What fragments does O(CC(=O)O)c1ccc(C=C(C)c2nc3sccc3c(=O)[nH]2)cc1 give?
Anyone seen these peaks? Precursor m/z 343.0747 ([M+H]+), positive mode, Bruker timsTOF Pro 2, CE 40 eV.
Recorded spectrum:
STRONG (above 30% of base peak) | 191.028 [C9H7N2OS+]	283.054 [C15H11N2O2S+]
MEDIUM (5-30%) | 124.994	126.002	255.023	267.060 [C15H11N2OS+]	269.039 [C14H9N2O2S+]	297.070 [C16H13N2O2S+]
Ion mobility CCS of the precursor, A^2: 188.0
